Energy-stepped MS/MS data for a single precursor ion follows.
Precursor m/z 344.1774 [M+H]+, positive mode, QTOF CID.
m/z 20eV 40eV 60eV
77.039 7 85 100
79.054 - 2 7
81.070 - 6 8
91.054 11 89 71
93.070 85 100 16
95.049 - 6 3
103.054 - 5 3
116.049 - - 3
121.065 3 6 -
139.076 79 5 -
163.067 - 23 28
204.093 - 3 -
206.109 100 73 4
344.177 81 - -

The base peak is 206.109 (C11H13FN3+) when the collision energy is low and 77.039 (C6H5+) when it is high.
Q: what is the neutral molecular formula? C19H22FN3O2. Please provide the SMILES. N#Cc1ccc(N2CCN(C(=O)C3CC34CCOCC4)CC2)c(F)c1. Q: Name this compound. 3-fluoro-4-(4-{6-oxaspiro[2.5]octane-1-carbonyl}piperazin-1-yl)benzonitrile.
